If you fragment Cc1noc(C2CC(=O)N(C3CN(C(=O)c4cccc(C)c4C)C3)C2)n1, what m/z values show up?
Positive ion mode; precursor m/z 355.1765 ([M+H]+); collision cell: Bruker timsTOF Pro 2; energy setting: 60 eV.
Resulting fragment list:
mz,intensity,formula
140.0708,12,
133.0647,23,C9H9O+
132.0807,3,C9H10N+
122.0601,13,C7H8NO+
105.0704,100,C8H9+
103.0541,18,C8H7+
96.0447,3,C5H6NO+
94.0655,19,C6H8N+
84.0446,2,C4H6NO+
82.0653,8,C5H8N+
79.0546,23,
77.0391,26,C6H5+
68.0503,3,C4H6N+
